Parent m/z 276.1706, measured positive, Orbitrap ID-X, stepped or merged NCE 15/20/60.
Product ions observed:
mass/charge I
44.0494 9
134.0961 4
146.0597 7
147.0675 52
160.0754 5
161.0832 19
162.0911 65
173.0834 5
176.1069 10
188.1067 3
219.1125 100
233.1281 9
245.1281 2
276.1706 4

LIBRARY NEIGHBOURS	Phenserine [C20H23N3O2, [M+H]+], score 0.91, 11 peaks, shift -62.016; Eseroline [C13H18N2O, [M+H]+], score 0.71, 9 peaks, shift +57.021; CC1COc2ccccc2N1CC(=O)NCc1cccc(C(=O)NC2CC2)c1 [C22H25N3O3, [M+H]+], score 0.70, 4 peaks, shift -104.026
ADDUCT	[M+H]+
FORMULA	C15H21N3O2
PRECURSOR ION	C15H22N3O2+
FRAGMENTS	233.1281 C13H17N2O2+; 219.1125 C12H15N2O2+; 176.1069 C11H14NO+; 162.0911 C10H12NO+; 161.0832 C10H11NO+; 147.0675 C9H9NO+; 146.0597 C9H8NO+; 44.0494 C2H6N+
NP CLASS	Alkaloids / Tryptophan alkaloids / Pyrroloindole alkaloids
GROUPS	tertiary amine, aniline nitrogen, carbamate, benzene ring, pyrrolidine
SMILES	CNC(=O)Oc1ccc2c(c1)C1(C)CCN(C)C1N2C
NAME	physostigmine
MAIN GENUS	Streptomyces
